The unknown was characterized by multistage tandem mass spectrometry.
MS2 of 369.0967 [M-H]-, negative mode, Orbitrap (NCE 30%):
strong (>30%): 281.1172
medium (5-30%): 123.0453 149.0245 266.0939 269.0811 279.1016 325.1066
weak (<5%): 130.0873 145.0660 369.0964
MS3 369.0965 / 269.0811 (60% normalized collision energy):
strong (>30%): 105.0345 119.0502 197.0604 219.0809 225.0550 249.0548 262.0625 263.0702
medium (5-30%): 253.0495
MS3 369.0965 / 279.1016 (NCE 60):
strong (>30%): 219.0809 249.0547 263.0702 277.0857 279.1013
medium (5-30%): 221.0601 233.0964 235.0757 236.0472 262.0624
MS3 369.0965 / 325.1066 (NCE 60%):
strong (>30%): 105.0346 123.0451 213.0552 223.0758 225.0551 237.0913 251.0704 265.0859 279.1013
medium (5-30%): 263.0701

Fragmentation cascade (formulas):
C20H17O7-, minus C2H2O4 gives C18H15O3-
C20H17O7-, minus CO2 gives C19H17O5-
- What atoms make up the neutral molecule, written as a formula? C20H18O7
- Into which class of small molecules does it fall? Phenylpropanoids and polyketides > Depsides and depsidones
- Which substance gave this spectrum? aspergillusidone A
- Proposed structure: C(C)(=CC)c1c2c(c(C)c(O)c1C(=O)O)OC(=O)c1c(C)cc(O)cc1O2
